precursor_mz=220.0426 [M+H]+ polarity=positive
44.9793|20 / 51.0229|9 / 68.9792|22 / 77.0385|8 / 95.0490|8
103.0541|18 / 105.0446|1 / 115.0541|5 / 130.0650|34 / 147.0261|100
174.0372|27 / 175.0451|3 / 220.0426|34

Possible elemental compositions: C11H9NO2S (-0.3 ppm), C5H8F3NO5 (-0.6 ppm), C6H10ClN5S (+3.6 ppm), C6H12F3NS2 (-4.6 ppm), C8H7F2NO4 (+4.6 ppm); 6 CHNOPSFCl formulas within 5 ppm. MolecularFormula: C11H9NO2S. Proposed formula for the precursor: C11H10NO2S+. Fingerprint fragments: 77.0385 = phenyl. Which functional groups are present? carboxylic acid, benzene ring, thiazole. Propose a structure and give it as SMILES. c1nc(-c2ccccc2)c(CC(=O)O)s1. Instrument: Orbitrap ID-X, MSn scans merged into one pseudo-MS2. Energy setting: stepped or merged NCE 20/40/45/60.
